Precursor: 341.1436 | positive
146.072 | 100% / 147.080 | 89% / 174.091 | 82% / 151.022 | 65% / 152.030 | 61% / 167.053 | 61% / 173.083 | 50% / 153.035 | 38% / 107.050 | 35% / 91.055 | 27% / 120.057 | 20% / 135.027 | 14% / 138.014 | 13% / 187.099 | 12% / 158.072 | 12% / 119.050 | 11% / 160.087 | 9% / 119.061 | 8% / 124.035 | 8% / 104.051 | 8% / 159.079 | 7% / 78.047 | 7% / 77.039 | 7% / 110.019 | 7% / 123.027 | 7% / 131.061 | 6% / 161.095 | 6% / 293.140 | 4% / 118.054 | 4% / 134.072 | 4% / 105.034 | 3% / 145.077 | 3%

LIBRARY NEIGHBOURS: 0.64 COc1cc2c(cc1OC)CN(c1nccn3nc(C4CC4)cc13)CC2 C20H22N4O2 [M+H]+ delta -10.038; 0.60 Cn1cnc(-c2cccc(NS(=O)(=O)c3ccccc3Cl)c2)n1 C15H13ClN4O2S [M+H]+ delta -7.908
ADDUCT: [M+H]+
NEUTRAL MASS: 340.1358
CANDIDATE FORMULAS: C18H20N4OS (+1.6 ppm), C15H18F2N4O3 (+4.8 ppm), C11H17FN10S (+6.1 ppm), C12H25ClN4O3S (+8.0 ppm); 60 CHNOPSFCl formulas within 10 ppm
FORMULA: C18H20N4OS
GROUPS: methoxy; aniline nitrogen; thioether; benzene ring
NAME: N-{[3-methoxy-4-(methylsulfanyl)phenyl]methyl}-3-(4-methyl-4H-1,2,4-triazol-3-yl)aniline
SMILES: COc1cc(CNc2cccc(-c3nncn3C)c2)ccc1SC
INSTRUMENT: Bruker timsTOF Pro 2
COLLISION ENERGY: 60 eV
CCS: 178.5
